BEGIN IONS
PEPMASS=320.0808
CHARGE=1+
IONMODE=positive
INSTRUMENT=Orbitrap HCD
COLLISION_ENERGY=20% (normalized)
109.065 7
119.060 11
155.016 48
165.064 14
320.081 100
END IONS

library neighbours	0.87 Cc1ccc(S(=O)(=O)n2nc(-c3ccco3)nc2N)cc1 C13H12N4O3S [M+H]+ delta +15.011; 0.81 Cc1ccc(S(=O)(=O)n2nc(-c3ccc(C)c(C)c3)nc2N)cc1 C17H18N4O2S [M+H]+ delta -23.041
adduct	[M+H]+
formula	C13H13N5O3S
fragments	165.064 C6H7N5O+; 155.016 C7H7O2S+
smiles	Cc1ccc(S(=O)(=O)Nc2nc3nc(C)cc(=O)n3[nH]2)cc1
